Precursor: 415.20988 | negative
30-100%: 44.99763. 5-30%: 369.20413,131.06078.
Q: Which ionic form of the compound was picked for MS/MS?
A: [M+HCOO]-
Q: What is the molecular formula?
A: C19H26N6O2
Q: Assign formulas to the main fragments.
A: 369.20413 C19H25N6O2-, 131.06078 C8H7N2-
Q: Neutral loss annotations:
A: CH2O2 (formic acid from the adduct) to 369.20413
Q: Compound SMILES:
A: Cc1nc2ccccc2n1CCNC(=O)N1CCC(N2CCNC2=O)CC1
Q: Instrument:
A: Orbitrap ID-X
Q: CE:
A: NCE 20%
